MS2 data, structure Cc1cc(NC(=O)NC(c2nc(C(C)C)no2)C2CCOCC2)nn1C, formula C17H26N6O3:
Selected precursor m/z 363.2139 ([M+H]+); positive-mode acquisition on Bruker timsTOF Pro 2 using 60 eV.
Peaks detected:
Product m/z    INTENSITY      ion
============================================
69.046         0.06           C3H5N2+
79.055         0.04           C6H7+
83.062         0.03           C4H7N2+
95.061         0.08           C5H7N2+
97.065         0.21           C6H9O+
110.072        0.25           C5H8N3+
112.088        0.27           C5H10N3+
138.067        1.00           C6H8N3O+
